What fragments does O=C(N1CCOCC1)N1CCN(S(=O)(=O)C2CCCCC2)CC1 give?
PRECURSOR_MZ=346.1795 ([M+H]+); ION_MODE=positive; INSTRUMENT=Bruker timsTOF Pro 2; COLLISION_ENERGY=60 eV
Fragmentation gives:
Tall (> 30 %): 70.029 [C3H4NO+] 113.072 [C5H9N2O+] 114.055 [C5H8NO2+] | Medium (5–30 %): 70.066 [C4H8N+] 71.061 [C3H7N2+] 83.061 [C4H7N2+] 83.086 [C6H11+] 85.076 [C4H9N2+] | Short (≤ 5 %): 68.050 [C4H6N+] 88.075 [C4H10NO+] 112.065 [C5H8N2O+]
